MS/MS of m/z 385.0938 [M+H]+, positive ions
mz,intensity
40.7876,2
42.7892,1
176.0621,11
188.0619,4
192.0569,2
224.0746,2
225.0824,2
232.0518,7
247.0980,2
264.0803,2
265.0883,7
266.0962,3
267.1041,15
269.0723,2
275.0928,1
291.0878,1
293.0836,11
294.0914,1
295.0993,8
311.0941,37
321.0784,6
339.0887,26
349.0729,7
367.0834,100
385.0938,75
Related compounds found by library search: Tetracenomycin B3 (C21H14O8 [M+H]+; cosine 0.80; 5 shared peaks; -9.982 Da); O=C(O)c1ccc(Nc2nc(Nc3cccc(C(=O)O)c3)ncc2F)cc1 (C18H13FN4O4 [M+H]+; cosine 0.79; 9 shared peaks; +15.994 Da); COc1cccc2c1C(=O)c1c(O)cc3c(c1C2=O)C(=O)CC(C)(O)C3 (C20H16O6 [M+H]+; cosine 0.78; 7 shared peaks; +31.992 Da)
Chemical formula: C18H13FN4O5
Fragmentation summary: 367.0834 C18H12FN4O4+; 349.0729 C18H10FN4O3+; 339.0887 C17H12FN4O3+; 311.0941 C16H12FN4O2+; 295.0993 C16H12FN4O+; 293.0836 C16H10FN4O+; 267.1041 C15H12FN4+; 176.0621 C9H7FN3+
SMILES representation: O=C(O)c1ccc(Nc2nc(Nc3ccc(O)c(C(=O)O)c3)ncc2F)cc1
What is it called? 5-((4-(4-Carboxyanilino)-5-fluoropyrimidin-2-yl)amino)-2-hydroxybenzoic acid
Instrument: Orbitrap ID-X, MSn scans merged into one pseudo-MS2
Which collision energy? NCE 20/30/40/60 merged
